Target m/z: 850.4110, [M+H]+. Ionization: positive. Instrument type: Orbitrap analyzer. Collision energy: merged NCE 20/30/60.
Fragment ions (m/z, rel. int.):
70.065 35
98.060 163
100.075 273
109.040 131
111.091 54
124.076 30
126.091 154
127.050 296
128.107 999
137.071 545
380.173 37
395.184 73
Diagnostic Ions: 100.075 = methylene-morpholinium
Formula: C42H51N13O7
Groups: amide; methoxy; tertiary amine; benzene ring; morpholine; imidazole; pyrazole
Smiles: CCn1nc(C)cc1C(=O)Nc1nc2cc(C(N)=O)cc(OC)c2n1CC=CCn1c(NC(=O)c2cc(C)nn2CC)nc2cc(C(N)=O)cc(OCCCN3CCOCC3)c21
Name: diABZI STING agonist-1
